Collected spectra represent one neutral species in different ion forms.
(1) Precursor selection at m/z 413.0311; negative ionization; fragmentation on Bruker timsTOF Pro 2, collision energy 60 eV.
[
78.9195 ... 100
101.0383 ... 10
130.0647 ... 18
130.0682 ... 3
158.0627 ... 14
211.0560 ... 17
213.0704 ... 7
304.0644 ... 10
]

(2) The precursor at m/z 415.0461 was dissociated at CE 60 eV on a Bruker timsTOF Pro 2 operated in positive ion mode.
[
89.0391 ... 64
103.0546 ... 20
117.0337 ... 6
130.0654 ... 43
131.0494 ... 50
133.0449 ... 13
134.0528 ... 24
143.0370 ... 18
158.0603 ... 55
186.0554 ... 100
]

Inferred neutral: 414.0384 from 413.0311 as [M-H]-; 414.0388 from 415.0461 as [M+H]+
1. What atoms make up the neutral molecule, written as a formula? C20H16BrFN2O2
2. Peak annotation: from the [M+H]+ precursor, 186.0554 C11H8NO2+; 158.0603 C10H8NO+; 134.0528 C9H7F+; 130.0654 C9H8N+; 89.0391 C7H5+
3. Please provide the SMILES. Cn1cc(C(=O)NC2CC2c2ccc(Br)c(F)c2)c2ccccc2c1=O
4. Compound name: N-[(1R,2S)-2-(4-bromo-3-fluorophenyl)cyclopropyl]-2-methyl-1-oxo-1,2-dihydroisoquinoline-4-carboxamide
